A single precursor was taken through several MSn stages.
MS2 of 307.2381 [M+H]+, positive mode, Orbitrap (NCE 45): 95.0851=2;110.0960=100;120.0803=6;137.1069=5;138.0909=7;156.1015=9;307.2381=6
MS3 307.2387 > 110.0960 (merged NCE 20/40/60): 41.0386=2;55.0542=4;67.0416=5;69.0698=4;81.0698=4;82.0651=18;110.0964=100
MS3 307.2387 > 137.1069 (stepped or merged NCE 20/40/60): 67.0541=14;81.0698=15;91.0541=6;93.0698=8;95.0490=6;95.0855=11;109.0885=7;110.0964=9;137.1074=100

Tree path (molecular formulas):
C18H31N2O2+ -(C11H19NO2)-> C7H12N+
C18H31N2O2+ -(C10H18O2)-> C8H13N2+
formula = C18H30N2O2
smiles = O=C(NC1CCC2(CCOCC2)CC1)C12CCCC1NCC2
